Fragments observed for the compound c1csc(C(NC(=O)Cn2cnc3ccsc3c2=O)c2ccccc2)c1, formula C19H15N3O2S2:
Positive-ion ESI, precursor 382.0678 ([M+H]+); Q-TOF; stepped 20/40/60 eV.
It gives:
128.062/4;
129.070/20;
171.027/2 "C11H7S+";
172.034/4 "C11H8S+";
173.042/100 "C11H9S+";
175.040/6;
382.068/21 "C19H16N3O2S2+"
Collision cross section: 194.7
